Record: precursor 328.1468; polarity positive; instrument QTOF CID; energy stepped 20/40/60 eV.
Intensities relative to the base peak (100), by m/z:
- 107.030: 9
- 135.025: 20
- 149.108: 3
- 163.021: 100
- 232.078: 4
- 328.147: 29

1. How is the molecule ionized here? [M+H]+
2. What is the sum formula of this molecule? C18H18FN3O2
3. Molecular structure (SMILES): Cc1nn(C)cc1C1CCCN1C(=O)c1ccc(F)c2occc12
4. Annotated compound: 4-[1-(7-fluoro-1-benzofuran-4-carbonyl)pyrrolidin-2-yl]-1,3-dimethyl-1H-pyrazole
